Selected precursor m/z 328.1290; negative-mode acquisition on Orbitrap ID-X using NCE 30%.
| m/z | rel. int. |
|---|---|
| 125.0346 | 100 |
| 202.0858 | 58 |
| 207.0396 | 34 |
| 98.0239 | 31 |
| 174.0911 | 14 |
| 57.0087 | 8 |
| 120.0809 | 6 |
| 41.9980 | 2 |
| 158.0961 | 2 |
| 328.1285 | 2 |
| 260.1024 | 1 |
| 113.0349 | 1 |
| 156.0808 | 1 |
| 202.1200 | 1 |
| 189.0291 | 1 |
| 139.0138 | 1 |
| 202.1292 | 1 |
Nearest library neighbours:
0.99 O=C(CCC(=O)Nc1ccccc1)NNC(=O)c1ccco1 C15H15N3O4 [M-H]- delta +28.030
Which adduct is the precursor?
[M-H]-
Which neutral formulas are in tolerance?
C10H16FN9O3 (+0.8 ppm), C10H24N3O7P (+3.3 ppm), C17H19N3O4 (-3.9 ppm), C20H21ClFN (+4.9 ppm); 24 CHNOPSFCl formulas within 5 ppm
What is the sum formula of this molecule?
C17H19N3O4
Fragment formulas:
207.0396 C9H7N2O4-; 202.0858 C12H12NO2-; 174.0911 C11H12NO-; 125.0346 C5H5N2O2-; 98.0239 C4H4NO2-
Identify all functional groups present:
amide, benzene ring, furan
Structure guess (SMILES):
Cc1ccc(NC(=O)CCC(=O)NNC(=O)c2ccco2)c(C)c1
What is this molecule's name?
N-(2,4-dimethylphenyl)-4-[2-(2-furoyl)hydrazino]-4-oxobutanamide
